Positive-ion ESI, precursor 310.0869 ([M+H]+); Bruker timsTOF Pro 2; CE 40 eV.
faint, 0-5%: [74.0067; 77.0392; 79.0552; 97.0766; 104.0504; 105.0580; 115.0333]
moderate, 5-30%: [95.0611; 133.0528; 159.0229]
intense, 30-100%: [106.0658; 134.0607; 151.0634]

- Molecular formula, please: C13H15N3O4S
- Predicted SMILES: Cc1cc(NS(=O)(=O)c2cn(C)c(C)n2)ccc1C(=O)O
